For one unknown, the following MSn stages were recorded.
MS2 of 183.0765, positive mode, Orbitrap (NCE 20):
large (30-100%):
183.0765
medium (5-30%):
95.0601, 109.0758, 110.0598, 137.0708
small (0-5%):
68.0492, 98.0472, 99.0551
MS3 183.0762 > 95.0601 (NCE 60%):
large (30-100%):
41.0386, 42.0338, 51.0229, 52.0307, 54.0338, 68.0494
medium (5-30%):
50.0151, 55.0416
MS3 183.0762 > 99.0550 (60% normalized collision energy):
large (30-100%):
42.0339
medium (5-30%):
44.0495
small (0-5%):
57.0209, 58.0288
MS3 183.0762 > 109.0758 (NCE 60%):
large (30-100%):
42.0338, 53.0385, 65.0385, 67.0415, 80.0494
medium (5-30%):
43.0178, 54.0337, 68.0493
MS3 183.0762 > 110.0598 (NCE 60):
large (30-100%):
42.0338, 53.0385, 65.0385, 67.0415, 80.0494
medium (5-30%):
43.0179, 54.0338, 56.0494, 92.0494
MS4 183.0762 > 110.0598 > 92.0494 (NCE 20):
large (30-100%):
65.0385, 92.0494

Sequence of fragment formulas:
C8H11N2O3+ -(C3H4O3)-> C5H7N2+
C8H11N2O3+ -(C4H4O2)-> C4H7N2O+
C8H11N2O3+ -(C2H2O3)-> C6H9N2+
How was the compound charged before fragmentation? [M+H]+
Determine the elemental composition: C8H10N2O3
Structure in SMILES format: Cn1cc(OC2(C(=O)O)CC2)cn1
